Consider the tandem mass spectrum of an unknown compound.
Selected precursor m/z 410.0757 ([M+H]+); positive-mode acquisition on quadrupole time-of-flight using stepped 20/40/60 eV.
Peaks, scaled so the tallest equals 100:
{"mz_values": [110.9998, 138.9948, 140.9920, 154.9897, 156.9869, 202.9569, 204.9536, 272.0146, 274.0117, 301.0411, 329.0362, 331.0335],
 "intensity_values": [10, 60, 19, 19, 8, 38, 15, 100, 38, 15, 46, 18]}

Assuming [M+H]+, subtracting the adduct gives 410.0757 - 1.0073 = 409.0684 Da for the neutral.
Mass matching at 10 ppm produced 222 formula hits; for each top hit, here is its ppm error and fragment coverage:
C15H16Cl2F3N5O +0.1 ppm, 100%
C13H17FN3O9P -0.5 ppm, 100%
C16H14ClF2N7S -0.9 ppm, 100%
C15H18ClF2N3O4S +2.4 ppm, 100%
Coverage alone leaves C15H18ClF2N3O4S and C15H16Cl2F3N5O tied. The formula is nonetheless C15H18ClF2N3O4S (+2.4 ppm, RDBE 7).
Reading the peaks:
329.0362 C13H14ClN2O4S+, loss of C2H5F2N
301.0411 C12H14ClN2O3S+, loss of C3H5F2NO
272.0146 C11H11ClNO3S+, loss of C4H8F2N2O
202.9569 C7H4ClO3S+, loss of C8H15F2N3O
110.9998 C6H4Cl+, loss of C9H15F2N3O4S
Spectrum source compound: O=C(CNC(=O)c1cc(S(=O)(=O)N2CCCC2)ccc1Cl)NCC(F)F, C15H18ClF2N3O4S.
